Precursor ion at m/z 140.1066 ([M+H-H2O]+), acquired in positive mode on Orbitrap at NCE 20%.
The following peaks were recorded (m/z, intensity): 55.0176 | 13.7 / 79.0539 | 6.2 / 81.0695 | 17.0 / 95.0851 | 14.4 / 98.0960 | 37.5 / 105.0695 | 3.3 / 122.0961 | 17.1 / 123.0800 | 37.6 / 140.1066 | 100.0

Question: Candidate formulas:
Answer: C8H15NO2 (-2.5 ppm)
Question: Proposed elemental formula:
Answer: C8H15NO2
Question: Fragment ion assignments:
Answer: 123.0800 C8H11O+, 122.0961 C8H12N+, 98.0960 C6H12N+, 95.0851 C7H11+, 81.0695 C6H9+
Question: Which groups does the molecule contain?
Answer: carboxylic acid; primary amine
Question: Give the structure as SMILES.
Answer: NCC1(CC(=O)O)CCCC1
Question: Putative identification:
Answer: Gababutin
